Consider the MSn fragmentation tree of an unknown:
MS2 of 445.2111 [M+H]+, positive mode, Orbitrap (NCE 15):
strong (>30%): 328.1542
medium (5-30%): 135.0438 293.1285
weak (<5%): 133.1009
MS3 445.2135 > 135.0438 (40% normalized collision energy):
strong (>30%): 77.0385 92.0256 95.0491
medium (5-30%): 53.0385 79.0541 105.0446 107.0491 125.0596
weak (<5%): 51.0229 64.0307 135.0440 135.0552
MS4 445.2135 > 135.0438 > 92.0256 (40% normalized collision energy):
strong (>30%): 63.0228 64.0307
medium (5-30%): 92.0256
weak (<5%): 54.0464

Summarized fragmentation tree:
C27H29N2O4+ -(C19H22N2O2)-> C8H7O2+ -(C2H3O)-> C6H4O+
{"formula": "C27H28N2O4", "smiles": "CCOc1ccc(C(CNC(=O)c2cccc(OC)c2)c2c[nH]c3ccccc23)cc1OC"}
